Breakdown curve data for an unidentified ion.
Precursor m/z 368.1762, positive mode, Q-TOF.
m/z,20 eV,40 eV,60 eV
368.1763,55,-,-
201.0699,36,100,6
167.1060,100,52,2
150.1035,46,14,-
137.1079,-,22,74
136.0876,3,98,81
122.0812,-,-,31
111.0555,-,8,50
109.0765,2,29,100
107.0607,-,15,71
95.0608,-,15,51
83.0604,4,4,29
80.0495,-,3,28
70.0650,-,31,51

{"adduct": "[M+H]+", "formula": "C16H25N5O3S", "smiles": "CCc1nn(C)c(CC)c1S(=O)(=O)N1CCOC(c2cnn(C)c2)C1"}
